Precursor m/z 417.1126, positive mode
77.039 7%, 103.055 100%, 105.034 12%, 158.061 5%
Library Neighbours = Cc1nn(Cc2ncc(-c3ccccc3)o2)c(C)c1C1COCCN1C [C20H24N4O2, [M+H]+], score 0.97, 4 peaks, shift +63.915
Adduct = [M+H]+
Neutral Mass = 416.1042
Formula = C20H20N2O6S
Rdbe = 12
Smiles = COc1ccc(C(=O)OCc2ncc(-c3ccccc3)o2)cc1S(=O)(=O)N(C)C
Name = (5-phenyl-1,3-oxazol-2-yl)methyl 3-(dimethylsulfamoyl)-4-methoxybenzoate
Instrument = Bruker timsTOF Pro 2
Collision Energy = 60 eV
Ccs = 208.6
